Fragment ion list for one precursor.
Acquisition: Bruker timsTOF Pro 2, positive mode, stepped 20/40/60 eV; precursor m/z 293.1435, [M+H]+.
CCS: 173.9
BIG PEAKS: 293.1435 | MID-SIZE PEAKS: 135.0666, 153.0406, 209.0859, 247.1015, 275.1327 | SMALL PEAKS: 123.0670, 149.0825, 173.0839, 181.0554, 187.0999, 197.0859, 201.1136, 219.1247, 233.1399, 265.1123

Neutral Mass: 292.1358
Precursor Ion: C14H21N4OS+
Formula: C14H20N4OS
Rdbe: 7
Smiles: OC1CN(c2cc(N3CCSCC3)ncn2)CC12CC2
